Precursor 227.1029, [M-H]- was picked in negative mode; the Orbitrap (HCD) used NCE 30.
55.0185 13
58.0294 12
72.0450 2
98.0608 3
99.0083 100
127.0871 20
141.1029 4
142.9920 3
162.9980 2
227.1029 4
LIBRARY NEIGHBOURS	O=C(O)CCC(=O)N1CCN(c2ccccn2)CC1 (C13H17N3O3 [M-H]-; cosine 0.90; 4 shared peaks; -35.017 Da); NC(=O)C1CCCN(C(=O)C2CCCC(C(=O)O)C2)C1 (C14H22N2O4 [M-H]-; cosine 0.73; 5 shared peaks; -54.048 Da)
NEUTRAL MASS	228.1110
FORMULA	C10H16N2O4
FRAGMENTS	141.1029 C7H13N2O-; 127.0871 C6H11N2O-; 99.0083 C4H3O3-; 58.0294 C2H4NO-; 55.0185 C3H3O-
GROUPS	carboxylic acid, amide, piperazine
NAME	4-(4-acetylpiperazin-1-yl)-4-oxobutanoic acid
SMILES	CC(=O)N1CCN(C(=O)CCC(=O)O)CC1
